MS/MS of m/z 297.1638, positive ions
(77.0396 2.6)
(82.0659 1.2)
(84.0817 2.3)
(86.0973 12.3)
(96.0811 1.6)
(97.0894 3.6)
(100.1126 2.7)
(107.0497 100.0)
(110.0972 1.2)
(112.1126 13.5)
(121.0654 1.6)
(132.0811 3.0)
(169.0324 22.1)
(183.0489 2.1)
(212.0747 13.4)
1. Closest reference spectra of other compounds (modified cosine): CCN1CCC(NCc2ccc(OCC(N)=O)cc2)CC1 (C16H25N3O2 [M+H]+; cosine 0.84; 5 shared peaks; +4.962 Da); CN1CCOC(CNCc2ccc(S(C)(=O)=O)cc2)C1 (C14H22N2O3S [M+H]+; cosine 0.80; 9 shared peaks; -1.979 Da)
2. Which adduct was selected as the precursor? [M+H]+
3. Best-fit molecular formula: C15H24N2O2S
4. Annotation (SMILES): CN1CCN(Cc2ccc(S(C)(=O)=O)cc2)C(C)(C)C1
5. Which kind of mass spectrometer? Bruker timsTOF Pro 2
6. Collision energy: 40 eV
7. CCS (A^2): 175.6
